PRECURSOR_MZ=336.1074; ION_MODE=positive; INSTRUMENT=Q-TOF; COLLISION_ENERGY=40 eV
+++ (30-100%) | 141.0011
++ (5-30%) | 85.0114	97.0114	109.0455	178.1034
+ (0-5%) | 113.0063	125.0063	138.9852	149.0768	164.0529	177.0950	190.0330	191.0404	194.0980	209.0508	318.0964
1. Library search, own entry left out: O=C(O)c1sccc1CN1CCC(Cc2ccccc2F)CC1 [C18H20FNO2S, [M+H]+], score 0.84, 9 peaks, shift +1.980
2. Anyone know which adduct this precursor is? [M+H]+
3. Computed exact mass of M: 335.0991
4. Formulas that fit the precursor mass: C14H19F2NO4S (-0.5 ppm), C10H18N5O6P (+2.0 ppm), C17H18FNO3S (+2.9 ppm), C12H19ClFN5OS (+5.5 ppm), C9H22NO10P (+5.9 ppm); 70 CHNOPSFCl formulas within 10 ppm
5. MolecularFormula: C17H18FNO3S
6. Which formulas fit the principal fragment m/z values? 178.1034 C11H13FN+, 109.0455 C7H6F+
7. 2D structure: O=C(O)c1sccc1CN1CCC(O)(Cc2ccc(F)cc2)C1
